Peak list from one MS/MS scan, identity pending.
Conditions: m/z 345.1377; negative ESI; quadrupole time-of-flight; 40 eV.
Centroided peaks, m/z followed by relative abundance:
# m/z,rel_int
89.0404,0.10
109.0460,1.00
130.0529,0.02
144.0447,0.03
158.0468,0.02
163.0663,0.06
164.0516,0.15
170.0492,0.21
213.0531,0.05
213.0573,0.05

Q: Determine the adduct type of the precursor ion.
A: [M-H]-
Q: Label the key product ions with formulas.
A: 163.0663 C9H8FN2-, 109.0460 C7H6F-
Q: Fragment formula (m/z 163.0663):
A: C9H8FN2-
Q: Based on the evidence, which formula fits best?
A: C17H19FN4O3
Q: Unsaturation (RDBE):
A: 10
Q: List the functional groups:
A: amide, lactam, benzene ring, pyrazole, aryl fluoride
Q: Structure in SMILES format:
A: Cc1ccc(F)c(-n2cc(O)c(C(=O)NC3CCC(=O)N(C)C3)n2)c1
